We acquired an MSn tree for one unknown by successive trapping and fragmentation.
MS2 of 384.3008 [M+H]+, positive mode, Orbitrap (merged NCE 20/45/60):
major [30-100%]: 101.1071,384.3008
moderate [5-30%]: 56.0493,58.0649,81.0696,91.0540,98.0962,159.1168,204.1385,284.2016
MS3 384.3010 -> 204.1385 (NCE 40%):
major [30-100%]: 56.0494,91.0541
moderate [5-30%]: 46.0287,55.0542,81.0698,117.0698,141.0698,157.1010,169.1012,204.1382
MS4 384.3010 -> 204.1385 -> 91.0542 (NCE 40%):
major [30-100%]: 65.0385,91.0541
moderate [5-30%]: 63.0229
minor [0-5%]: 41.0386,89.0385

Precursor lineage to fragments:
C24H38N3O+ -(C11H20N2)-> C13H18NO+ -(C6H11NO)-> C7H7+
{"formula": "C24H37N3O", "smiles": "CN1CCN(C2CCC(NC(=O)C3CCC(c4ccccc4)CC3)CC2)CC1"}
